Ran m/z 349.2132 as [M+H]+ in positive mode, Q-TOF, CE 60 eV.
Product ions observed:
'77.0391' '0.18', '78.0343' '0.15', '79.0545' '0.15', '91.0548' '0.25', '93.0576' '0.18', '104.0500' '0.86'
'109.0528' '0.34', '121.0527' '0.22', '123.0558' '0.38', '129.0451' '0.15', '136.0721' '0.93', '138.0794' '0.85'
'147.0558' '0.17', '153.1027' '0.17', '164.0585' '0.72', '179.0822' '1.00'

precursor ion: C19H29N2O4+
formula: C19H28N2O4
rdbe: 7
groups: amide, methoxy, pyridine
smiles: CCc1nc(OC)ccc1NC(=O)CC1CCC2(CCOCC2)CO1
